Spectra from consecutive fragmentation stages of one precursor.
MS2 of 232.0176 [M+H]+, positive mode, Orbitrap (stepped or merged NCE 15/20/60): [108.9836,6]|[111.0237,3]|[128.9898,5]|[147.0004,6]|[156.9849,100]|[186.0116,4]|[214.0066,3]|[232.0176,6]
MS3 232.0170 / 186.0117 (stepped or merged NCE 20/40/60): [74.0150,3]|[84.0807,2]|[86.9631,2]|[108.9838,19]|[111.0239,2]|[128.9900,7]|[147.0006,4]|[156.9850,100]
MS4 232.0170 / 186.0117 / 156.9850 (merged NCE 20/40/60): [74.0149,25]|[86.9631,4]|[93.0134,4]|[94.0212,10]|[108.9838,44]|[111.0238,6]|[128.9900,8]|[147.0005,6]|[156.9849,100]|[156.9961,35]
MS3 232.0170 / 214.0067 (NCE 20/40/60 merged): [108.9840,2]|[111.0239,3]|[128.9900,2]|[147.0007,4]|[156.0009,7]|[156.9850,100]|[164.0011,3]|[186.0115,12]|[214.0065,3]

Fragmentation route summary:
C9H8ClFNO3+, minus CH2O2 gives C8H6ClFNO+, minus CH3N gives C7H3ClFO+
C9H8ClFNO3+, minus H2O gives C9H6ClFNO2+
Q: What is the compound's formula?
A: C9H7ClFNO3
Q: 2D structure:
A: O=C(O)CNC(=O)c1c(F)cccc1Cl
Q: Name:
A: 2-[(2-chloro-6-fluorophenyl)formamido]acetic acid
